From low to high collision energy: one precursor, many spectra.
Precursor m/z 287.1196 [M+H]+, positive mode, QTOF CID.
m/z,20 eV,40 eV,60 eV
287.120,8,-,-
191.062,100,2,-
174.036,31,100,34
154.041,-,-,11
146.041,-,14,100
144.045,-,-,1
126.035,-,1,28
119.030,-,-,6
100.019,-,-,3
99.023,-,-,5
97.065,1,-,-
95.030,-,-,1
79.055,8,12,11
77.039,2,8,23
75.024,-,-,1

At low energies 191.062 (C10H8FN2O+) dominates the spectrum; 146.041 (C9H5FN+) does so at high energies.
FRAGMENTS: 191.062 C10H8FN2O+; 174.036 C10H5FNO+; 146.041 C9H5FN+
FORMULA: C16H15FN2O2
SMILES: O=C(NC1C=CC(CO)C1)c1cc(F)cc2cccnc12
